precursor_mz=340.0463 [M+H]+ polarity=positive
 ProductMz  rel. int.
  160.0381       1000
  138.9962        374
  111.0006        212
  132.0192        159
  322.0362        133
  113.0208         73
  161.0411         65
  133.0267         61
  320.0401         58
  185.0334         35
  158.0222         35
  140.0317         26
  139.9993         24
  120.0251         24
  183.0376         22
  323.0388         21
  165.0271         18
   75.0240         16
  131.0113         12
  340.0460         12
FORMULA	C15H9ClF3N3O
FRAGMENTS	322.0362 C15H8ClF3N3+, 160.0381 C7H5F3N+, 133.0267 C6H4F3+
SMILES	Fc1ccc(NCc2noc(-c3cccc(Cl)c3)n2)c(F)c1F
INSTRUMENT	Bruker timsTOF Pro 2
COLLISION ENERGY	stepped 20/40/60 eV
CCS	175.3
